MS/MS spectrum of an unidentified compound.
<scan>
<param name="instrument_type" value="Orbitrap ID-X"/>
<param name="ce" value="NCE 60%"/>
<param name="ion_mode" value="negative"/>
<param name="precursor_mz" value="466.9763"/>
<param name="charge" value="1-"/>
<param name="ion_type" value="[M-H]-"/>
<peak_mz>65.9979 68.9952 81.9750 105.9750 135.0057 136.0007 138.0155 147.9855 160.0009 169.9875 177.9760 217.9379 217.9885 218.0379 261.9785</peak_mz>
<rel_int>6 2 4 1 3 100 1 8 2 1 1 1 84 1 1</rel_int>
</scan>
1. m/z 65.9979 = C3NO-
2. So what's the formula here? C16H12ClF3N2O5S2
3. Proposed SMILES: COc1cc(Cl)c(NS(=O)(=O)c2cc(-c3cc(C(F)(F)F)on3)cs2)c(OC)c1
